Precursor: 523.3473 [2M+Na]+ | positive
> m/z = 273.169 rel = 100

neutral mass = 250.1794
formula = C13H22N4O
instrument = Bruker timsTOF Pro 2
collision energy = 20/40/60 eV combined
ccs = 237.0
